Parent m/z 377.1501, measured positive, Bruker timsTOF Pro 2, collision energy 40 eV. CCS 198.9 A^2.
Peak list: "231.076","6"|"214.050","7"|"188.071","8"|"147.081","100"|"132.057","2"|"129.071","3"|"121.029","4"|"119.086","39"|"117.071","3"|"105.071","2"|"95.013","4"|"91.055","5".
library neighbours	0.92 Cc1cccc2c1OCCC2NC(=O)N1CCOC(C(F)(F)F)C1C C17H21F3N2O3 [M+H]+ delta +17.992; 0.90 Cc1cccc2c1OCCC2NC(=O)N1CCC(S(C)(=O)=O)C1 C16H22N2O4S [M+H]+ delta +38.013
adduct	[M+H]+
candidate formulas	C22H20N2O4 (+1.4 ppm), C18H24F3O3P (+3.5 ppm), C18H30ClO2PS (+9.5 ppm); 114 CHNOPSFCl formulas within 10 ppm
formula	C22H20N2O4
fragments	231.076 C12H11N2O3+; 214.050 C12H8NO3+; 188.071 C11H10NO2+; 147.081 C10H11O+; 119.086 C9H11+
smiles	Cc1cccc2c1OCCC2NC(=O)c1ccc(NC(=O)c2ccco2)cc1
